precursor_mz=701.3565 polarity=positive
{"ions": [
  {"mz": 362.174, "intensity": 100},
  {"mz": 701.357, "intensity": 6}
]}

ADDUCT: [2M+Na]+
NEUTRAL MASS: 339.1834
FORMULA: C21H25NO3
INSTRUMENT: Bruker timsTOF Pro 2
COLLISION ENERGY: 20 eV
CCS: 268.8
